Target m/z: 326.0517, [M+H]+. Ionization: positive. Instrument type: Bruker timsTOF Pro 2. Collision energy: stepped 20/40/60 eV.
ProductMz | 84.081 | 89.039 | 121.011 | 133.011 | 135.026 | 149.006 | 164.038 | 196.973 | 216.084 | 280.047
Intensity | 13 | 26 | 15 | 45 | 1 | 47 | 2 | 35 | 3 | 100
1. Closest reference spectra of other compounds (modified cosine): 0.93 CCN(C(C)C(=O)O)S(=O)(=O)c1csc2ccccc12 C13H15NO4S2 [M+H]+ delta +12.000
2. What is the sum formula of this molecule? C14H15NO4S2
3. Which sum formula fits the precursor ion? C14H16NO4S2+
4. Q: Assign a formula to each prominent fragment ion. 280.047 C13H14NO2S2+; 196.973 C8H5O2S2+; 133.011 C8H5S+
5. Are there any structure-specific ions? 84.081 = tetrahydropyridinium (piperidine type)
6. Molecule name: 1-(1-benzothiophene-3-sulfonyl)piperidine-2-carboxylic acid
7. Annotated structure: O=C(O)C1CCCCN1S(=O)(=O)c1csc2ccccc12
